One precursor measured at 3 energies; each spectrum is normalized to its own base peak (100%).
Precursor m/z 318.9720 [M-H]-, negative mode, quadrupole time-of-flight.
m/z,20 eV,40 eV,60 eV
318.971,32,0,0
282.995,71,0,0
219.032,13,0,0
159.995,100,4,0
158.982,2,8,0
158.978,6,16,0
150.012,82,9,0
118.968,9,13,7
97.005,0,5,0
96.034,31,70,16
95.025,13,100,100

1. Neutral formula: C11H10Cl2N2O3S
2. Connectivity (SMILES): Cc1noc(CS(=O)(=O)Cc2ccc(Cl)cc2Cl)n1
